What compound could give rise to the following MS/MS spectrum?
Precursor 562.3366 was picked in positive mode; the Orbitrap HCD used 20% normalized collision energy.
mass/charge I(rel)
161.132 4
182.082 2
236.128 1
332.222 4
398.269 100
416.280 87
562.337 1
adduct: [M+H]+
formula: C31H47NO8
smiles: CC=C(C)C(O)C(C)C=C(C)C=CCC(C)=CCc1nc(OC)c(OC)c(OC2OC(C)C(O)C(O)C2O)c1C
name: 3'-Deoxytalopiericidin A1
